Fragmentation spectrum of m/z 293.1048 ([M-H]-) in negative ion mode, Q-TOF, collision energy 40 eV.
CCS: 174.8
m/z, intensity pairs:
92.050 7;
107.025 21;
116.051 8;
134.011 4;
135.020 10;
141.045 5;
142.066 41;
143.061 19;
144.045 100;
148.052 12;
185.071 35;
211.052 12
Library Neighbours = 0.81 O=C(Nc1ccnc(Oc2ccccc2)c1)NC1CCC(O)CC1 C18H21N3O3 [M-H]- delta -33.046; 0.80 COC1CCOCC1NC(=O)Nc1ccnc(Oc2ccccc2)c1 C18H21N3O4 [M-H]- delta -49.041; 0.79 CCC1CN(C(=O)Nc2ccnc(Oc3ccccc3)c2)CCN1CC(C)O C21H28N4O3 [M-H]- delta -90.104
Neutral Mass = 294.1117
Formula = C16H14N4O2
Rdbe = 12
Smiles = O=C(Cn1cccn1)Nc1ccnc(Oc2ccccc2)c1
